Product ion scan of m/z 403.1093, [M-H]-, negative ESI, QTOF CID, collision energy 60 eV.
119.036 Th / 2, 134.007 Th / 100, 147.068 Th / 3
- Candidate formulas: C19H16N8OS (-0.5 ppm), C11H23ClFN6O5P (+6.3 ppm), C17H23F2N2O3PS (+7.6 ppm); 192 CHNOPSFCl formulas within 10 ppm
- Neutral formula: C19H16N8OS
- Major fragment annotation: 134.007 C7H4NS-
- Present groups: amide, nitrile, benzene ring, pyrazole, thiazole
- Name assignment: N-[3-(5-amino-4-cyano-1H-pyrazol-3-yl)propyl]-3-(1,3-benzothiazol-2-yl)pyrazine-2-carboxamide
- Proposed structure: N#Cc1c(CCCNC(=O)c2nccnc2-c2nc3ccccc3s2)n[nH]c1N
